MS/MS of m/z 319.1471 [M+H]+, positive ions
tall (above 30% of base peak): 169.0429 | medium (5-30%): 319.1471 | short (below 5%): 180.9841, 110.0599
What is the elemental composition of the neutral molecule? C17H22N2O2S. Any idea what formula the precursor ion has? C17H23N2O2S+. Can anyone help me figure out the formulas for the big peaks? 169.0429 C7H9N2OS+. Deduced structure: Cc1ccc(C(C)C)c(OCCSc2nc(=O)cc(C)[nH]2)c1. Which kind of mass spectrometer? Orbitrap ID-X. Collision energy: NCE 20%.
